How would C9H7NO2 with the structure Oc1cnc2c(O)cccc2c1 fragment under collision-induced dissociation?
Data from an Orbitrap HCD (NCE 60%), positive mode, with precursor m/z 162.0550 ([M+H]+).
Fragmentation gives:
| M/Z | int [%] |
| ----- | ----- |
| 79.0539 | 36 |
| 89.0383 | 100 |
| 106.0649 | 27 |
| 107.0489 | 27 |
| 116.0492 | 53 |
| 134.0598 | 50 |
| 144.0442 | 71 |
| 162.0549 | 71 |
